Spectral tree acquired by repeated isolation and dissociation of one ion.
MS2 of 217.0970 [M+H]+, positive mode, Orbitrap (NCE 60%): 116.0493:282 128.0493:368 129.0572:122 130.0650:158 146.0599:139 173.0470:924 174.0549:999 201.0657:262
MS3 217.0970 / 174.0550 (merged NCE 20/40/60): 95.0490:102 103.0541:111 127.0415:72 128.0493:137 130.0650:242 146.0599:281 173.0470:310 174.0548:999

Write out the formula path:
C12H13N2O2+, minus C2H5N gives C10H8NO2+
Neutral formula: C12H12N2O2
Q: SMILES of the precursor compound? CN(C)c1cc(C(=O)O)c2ccccc2n1
